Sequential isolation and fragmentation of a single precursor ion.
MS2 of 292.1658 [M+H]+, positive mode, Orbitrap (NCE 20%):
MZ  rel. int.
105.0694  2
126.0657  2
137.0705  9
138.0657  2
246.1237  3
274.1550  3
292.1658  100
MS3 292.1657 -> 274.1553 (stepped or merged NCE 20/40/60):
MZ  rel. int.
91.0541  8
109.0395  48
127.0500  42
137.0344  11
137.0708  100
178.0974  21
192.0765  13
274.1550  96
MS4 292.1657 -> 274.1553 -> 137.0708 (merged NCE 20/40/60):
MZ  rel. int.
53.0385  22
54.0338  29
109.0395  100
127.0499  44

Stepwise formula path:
C15H22N3O3+ -(H2O)-> C15H20N3O2+ -(C8H11NO)-> C7H9N2O+
{"formula": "C15H21N3O3", "smiles": "CCn1nc(C)cc1C(=O)N1CCC2(CC1)CC2C(=O)O"}
